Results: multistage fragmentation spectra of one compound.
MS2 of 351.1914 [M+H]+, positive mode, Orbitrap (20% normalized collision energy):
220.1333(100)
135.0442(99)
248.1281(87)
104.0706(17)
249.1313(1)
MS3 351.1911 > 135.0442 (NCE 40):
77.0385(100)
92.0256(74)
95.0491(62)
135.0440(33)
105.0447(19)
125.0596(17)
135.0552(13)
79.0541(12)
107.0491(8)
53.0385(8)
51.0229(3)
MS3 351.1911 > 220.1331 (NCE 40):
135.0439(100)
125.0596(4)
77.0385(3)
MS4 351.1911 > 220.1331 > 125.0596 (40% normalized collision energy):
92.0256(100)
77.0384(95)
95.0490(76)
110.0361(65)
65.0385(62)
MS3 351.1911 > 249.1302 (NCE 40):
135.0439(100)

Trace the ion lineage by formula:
C18H27N2O5+ -(C10H20N2O3)-> C8H7O2+
C18H27N2O5+ -(C5H9NO3)-> C13H18NO2+ -(C6H9N)-> C7H9O2+
Candidate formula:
C18H26N2O5
2D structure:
COC(=O)CCNC(=O)C(CC(C)C)NC(=O)c1ccc(OC)cc1
